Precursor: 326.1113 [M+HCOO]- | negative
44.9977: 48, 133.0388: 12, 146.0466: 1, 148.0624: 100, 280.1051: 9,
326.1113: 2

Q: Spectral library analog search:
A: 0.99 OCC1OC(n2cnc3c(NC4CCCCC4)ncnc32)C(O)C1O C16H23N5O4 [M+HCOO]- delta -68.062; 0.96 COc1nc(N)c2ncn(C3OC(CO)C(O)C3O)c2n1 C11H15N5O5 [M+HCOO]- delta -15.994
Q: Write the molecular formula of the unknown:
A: C11H15N5O4
Q: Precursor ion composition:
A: C12H16N5O6-
Q: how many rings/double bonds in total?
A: 7
Q: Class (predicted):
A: Nucleosides, nucleotides, and analogues > Purine nucleosides
Q: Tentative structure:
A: CNc1ncnc2c1ncn2C1OC(CO)C(O)C1O
Q: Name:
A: N6-Methyladenosine
Q: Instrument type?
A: Orbitrap ID-X
Q: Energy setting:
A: NCE 15/20/60 merged
